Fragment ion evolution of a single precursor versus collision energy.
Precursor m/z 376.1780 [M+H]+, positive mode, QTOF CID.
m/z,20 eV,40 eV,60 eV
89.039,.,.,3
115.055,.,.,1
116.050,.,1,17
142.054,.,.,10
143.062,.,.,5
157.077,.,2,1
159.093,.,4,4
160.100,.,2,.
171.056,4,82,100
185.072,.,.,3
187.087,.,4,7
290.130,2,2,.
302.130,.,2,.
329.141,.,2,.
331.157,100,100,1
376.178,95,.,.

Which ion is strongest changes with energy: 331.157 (C20H19N4O+) at the low end, 171.056 (C10H7N2O+) at the high end.
1. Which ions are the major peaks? 331.157 C20H19N4O+; 171.056 C10H7N2O+; 116.050 C8H6N+
2. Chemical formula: C21H21N5O2
3. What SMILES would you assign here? O=C(Nc1ccc2c(c1)CN(CC(N)=O)CC2)c1ccn(-c2ccccc2)n1
